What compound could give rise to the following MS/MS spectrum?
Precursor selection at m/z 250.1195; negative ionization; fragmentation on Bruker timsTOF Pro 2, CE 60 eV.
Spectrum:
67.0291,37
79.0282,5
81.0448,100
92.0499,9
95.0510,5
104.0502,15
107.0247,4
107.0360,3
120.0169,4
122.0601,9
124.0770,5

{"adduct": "[M-H]-", "formula": "C12H17N3O3", "smiles": "CC1CCCN(C(=O)c2cncn2C)C1C(=O)O"}
